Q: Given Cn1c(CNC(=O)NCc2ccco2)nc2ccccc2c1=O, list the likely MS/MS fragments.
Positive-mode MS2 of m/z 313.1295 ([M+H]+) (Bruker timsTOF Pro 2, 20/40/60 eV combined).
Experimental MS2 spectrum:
(77.039 5); (81.033 15); (92.049 3); (104.050 3); (105.034 3); (116.050 5); (120.045 7); (130.030 6);
(132.045 31); (143.061 9); (144.045 17); (146.024 22); (161.072 24); (173.071 18); (190.098 41); (216.077 100)
Ion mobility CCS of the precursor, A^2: 171.7
